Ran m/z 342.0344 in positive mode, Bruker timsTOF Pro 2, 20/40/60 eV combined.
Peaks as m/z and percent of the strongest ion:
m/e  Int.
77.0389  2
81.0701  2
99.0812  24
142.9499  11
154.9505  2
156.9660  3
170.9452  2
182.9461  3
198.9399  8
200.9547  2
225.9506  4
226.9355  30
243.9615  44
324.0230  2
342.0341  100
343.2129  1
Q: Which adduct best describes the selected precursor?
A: [M+H]+
Q: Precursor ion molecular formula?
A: C14H17BrNO4+
Q: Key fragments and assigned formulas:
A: 243.9615 C8H7BrNO3+; 226.9355 C8H4BrO3+; 225.9506 C8H5BrNO2+; 198.9399 C7H4BrO2+; 99.0812 C6H11O+
Q: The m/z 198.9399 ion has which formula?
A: C7H4BrO2+
Q: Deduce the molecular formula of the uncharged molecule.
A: C14H16BrNO4
Q: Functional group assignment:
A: carboxylic acid, amide, benzene ring, aryl bromide
Q: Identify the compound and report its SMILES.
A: C(=O)(NC1(C)CCCOC1)c1cc(Br)cc(C(=O)O)c1
